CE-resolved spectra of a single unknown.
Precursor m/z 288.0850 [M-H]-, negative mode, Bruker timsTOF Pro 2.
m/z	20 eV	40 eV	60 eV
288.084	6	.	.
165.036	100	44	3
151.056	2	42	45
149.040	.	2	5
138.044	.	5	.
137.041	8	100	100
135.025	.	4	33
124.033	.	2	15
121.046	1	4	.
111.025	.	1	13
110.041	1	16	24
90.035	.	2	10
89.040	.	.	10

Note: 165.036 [C9H6FO2-] is the top peak at low CE, replaced by 137.041 [C8H6FO-] once the energy is high.
Q: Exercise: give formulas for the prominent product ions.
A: 165.036 C9H6FO2-, 151.056 C9H8FO-, 137.041 C8H6FO-, 135.025 C8H4FO-, 124.033 C7H5FO-, 111.025 C6H4FO-, 110.041 C6H5FN-
Q: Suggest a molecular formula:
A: C16H13F2NO2
Q: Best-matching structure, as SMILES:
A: O=C(Nc1cccc(F)c1)C1COc2ccc(F)cc2C1
Q: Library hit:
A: 6-fluoro-N-(3-fluorophenyl)-3,4-dihydro-2H-1-benzopyran-3-carboxamide
